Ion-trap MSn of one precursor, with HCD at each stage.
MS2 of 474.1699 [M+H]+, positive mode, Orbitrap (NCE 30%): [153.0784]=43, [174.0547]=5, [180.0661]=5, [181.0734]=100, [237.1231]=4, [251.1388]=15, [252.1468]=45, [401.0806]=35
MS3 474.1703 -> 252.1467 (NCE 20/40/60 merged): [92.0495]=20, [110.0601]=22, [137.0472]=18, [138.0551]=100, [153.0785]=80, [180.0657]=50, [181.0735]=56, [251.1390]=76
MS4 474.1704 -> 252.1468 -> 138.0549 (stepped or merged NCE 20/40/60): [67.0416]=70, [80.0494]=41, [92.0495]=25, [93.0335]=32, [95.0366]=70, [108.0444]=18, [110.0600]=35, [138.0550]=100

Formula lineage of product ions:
C23H28N3O6S+ -(C10H8NO3S)-> C13H20N2O3+
- Anyone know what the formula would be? C23H27N3O6S
- Annotation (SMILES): CCN(CC)C(=O)c1cc(NS(=O)(=O)c2ccc3[nH]c(=O)cc(C)c3c2)c(OC)c(OC)c1
